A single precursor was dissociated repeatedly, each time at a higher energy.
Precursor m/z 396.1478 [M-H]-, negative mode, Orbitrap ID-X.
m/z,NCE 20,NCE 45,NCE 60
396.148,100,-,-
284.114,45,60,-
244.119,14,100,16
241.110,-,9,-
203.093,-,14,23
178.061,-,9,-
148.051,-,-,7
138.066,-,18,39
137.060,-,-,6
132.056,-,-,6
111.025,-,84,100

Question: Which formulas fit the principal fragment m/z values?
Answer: 284.114 C14H14N5O2-, 244.119 C12H14N5O-, 203.093 C10H11N4O-
Question: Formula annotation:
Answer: C20H20FN5O3
Question: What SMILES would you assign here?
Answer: Cc1[nH]c(-n2nc(C3CC3)cc2NC(=O)COc2ccccc2F)nc(=O)c1C
